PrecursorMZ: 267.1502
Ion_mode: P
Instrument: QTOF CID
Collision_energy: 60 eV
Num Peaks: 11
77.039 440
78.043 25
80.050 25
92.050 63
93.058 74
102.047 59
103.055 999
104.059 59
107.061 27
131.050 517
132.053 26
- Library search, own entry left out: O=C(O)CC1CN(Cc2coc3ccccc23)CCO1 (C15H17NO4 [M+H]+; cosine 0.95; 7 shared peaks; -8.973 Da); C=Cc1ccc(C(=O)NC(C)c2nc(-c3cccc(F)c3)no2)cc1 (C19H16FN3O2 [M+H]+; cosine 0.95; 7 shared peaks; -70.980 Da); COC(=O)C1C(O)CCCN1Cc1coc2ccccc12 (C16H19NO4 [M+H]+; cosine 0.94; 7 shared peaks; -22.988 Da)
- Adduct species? [M+H]+
- Formula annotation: C17H18N2O
- Major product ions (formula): 131.050 C9H7O+, 103.055 C8H7+, 93.058 C6H7N+, 92.050 C6H6N+, 77.039 C6H5+
- Substructure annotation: amide; benzene ring; pyridine
- Molecule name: 4-cyclobutyl-N-[(pyridin-3-yl)methyl]benzamide
- Top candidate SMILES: O=C(NCc1cccnc1)c1ccc(C2CCC2)cc1
